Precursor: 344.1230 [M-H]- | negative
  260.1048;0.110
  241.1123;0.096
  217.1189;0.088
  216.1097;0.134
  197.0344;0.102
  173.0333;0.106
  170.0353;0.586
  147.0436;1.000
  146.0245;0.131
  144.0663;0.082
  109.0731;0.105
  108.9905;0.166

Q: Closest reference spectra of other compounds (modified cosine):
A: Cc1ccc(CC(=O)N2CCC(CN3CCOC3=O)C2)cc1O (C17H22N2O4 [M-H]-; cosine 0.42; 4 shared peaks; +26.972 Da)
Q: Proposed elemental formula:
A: C15H18F3N3O3
Q: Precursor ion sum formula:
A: C15H17F3N3O3-
Q: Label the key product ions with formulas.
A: 260.1048 C13H14N3O3-, 146.0245 C8H4NO2-, 108.9905 C3F3O-
Q: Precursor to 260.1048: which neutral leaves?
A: C2H3F3
Q: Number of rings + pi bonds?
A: 7
Q: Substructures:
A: carboxylic acid, amide, pyridine, piperidine, trifluoromethyl
Q: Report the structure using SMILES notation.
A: O=C(CC(F)(F)F)NCC1CCCN(c2cccc(C(=O)O)n2)C1
Q: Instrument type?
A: Bruker timsTOF Pro 2
Q: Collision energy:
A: 60 eV
Q: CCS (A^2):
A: 185.5
